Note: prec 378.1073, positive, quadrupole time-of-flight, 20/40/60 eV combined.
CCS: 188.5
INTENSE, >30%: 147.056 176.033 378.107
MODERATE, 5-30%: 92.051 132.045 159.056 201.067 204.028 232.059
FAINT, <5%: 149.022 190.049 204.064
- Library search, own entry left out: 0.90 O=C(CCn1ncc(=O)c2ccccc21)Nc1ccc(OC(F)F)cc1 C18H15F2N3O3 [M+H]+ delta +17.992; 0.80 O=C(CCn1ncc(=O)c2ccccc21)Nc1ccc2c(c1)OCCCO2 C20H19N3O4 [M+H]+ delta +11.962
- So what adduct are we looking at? [M+H]+
- Formulas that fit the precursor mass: C10H16ClF4N7O2 (+2.7 ppm), C20H15N3O5 (-3.0 ppm), C18H14F3N3O3 (+3.4 ppm), C17H20N3O3PS (+9.9 ppm); 130 CHNOPSFCl formulas within 10 ppm
- what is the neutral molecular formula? C18H14F3N3O3
- Identify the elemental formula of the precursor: C18H15F3N3O3+
- Best-matching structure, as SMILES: O=C(CCn1ncc(=O)c2ccccc21)Nc1ccc(OC(F)(F)F)cc1
